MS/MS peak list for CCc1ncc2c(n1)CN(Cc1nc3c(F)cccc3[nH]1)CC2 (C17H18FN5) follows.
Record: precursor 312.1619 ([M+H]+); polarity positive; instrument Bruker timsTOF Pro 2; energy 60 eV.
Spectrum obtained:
MZ = [92.0507, 94.0658, 107.0604, 120.0817, 121.0778, 132.0685, 133.0765, 135.0922, 145.0765, 146.0739, 147.0906, 149.1076, 161.0949, 162.1031, 176.1190];
intensity = [0.09, 0.13, 0.09, 0.19, 0.16, 0.10, 0.10, 0.27, 0.11, 0.12, 1.00, 0.17, 0.15, 0.35, 0.57];
